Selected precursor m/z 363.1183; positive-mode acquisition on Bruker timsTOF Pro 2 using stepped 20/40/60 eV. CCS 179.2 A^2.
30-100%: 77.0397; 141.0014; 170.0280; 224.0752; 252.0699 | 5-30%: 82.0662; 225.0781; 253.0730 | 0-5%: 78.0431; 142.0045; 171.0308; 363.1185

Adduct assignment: [M+H]+. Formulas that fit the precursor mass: C14H22ClF3O5 (+0.7 ppm), C11H19N6O6P (+1.8 ppm), C18H19FN2O3S (+2.7 ppm); 116 CHNOPSFCl formulas within 10 ppm. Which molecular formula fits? C18H19FN2O3S. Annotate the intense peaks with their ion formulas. 252.0699 C12H14NO3S+, 82.0662 C5H8N+. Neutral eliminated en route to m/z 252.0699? C6H6FN. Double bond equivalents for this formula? 10. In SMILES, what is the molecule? O=C(Nc1ccccc1F)C1CCN(S(=O)(=O)c2ccccc2)CC1.
